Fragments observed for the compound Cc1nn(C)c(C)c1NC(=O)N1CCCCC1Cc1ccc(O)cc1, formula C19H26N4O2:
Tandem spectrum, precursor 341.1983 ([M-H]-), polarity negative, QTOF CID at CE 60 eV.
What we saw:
s (> 30 %) at m/z 106.0426 [C5H4N3-] 190.1230 [C12H16NO-].
m (5–30 %) at m/z 132.0587 [C7H6N3-] 107.0507 [C7H7O-] 131.0504 [C9H7O-].
w (≤ 5 %) at m/z 145.0651 [C10H9O-] 93.0345 [C6H5O-] 119.0488 [C8H7O-].
